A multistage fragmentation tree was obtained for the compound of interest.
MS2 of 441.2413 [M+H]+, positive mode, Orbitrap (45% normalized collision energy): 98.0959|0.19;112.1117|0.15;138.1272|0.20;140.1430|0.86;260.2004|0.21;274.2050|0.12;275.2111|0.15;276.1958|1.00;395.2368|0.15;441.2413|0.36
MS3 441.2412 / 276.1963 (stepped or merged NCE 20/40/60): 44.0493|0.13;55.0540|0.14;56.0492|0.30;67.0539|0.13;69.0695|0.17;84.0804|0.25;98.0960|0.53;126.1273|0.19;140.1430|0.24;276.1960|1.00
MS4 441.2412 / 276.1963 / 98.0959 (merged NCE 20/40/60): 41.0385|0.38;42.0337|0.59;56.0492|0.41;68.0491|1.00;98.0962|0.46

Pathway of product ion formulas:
C22H37N2O5S+, minus C5H11NO3S gives C17H26NO2+, minus C11H14O2 gives C6H12N+
- Predicted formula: C22H36N2O5S
- Chemical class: Amino acids, peptides, and analogues
- Enter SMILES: N(C(Cc1ccc(OCCCCC2CCNCC2)cc1)C(=O)O)S(=O)(=O)CCCC
- What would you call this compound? tirofiban
